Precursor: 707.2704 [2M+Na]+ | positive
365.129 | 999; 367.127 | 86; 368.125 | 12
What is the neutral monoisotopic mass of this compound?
342.1402
What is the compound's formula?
C19H22N2O2S
What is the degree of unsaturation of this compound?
10
MS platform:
Bruker timsTOF Pro 2
Which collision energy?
40 eV
CCS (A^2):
264.4
